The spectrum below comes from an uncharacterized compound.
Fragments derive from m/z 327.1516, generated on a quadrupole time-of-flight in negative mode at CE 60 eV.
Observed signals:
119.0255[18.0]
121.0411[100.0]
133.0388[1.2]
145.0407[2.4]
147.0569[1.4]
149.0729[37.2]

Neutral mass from [M-H]-: 327.1516 + 1.0073 = 328.1589 Da.
A 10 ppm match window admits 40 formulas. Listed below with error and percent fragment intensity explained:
C19H21FN2O2 +0.5 ppm, 100%
C22H20N2O +4.0 ppm, 100%
C11H20N8O4 -5.7 ppm, 100%
Explained-intensity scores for C19H21FN2O2 and C22H20N2O are indistinguishable; the molecular formula is C19H21FN2O2 (+0.5 ppm, RDBE 10).
Top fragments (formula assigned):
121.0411 C6H5N2O-, loss of C13H15FO
119.0255 C6H3N2O-, loss of C13H17FO
Everything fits CC(CC(=O)N1CCCc2cc[nH]c(=O)c21)Cc1cccc(F)c1, a C19H21FN2O2 molecule.
